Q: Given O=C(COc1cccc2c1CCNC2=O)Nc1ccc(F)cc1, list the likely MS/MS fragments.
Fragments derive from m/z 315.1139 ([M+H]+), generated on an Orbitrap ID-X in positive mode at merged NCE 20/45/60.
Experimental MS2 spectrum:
315.1137; 100 / 124.0555; 25 / 176.0705; 21 / 109.0446; 15 / 110.0524; 14 / 133.0646; 14 / 105.0696; 13 / 162.0547; 11 / 161.0469; 8 / 152.0504; 7 / 130.0649; 6 / 121.0646; 6
